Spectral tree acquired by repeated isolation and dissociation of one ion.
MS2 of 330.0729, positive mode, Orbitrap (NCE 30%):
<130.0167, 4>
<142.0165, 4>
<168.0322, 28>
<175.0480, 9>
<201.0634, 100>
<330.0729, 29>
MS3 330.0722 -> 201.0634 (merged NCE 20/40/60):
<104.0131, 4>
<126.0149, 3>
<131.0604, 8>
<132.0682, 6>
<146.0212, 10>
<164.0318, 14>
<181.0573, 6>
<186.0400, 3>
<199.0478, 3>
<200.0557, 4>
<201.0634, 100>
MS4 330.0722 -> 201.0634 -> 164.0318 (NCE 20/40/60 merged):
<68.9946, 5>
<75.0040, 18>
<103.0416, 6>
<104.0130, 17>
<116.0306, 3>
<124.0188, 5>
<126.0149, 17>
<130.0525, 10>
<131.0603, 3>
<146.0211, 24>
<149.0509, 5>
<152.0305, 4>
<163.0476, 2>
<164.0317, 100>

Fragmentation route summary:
C13H12ClF3N5+ -(C4H4ClN3)-> C9H8F3N2+ -(FH4N)-> C9H4F2N+
{"adduct": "[M+H]+", "formula": "C13H11ClF3N5", "smiles": "FC(F)(F)c1ccnc(N2CC(Nc3ncc(Cl)cn3)C2)c1"}
